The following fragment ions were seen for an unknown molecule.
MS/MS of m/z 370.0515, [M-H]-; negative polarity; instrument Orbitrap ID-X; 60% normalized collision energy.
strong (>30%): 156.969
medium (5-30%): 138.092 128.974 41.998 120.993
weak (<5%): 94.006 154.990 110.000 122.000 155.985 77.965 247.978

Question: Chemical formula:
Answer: C16H18ClNO5S
Question: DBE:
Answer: 8
Question: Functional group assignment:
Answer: amide; sulfonamide; benzene ring; aryl chloride
Question: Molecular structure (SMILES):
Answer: O=C(CC1CCC2CC12)NS(=O)(=O)c1cc2c(cc1Cl)OCCO2
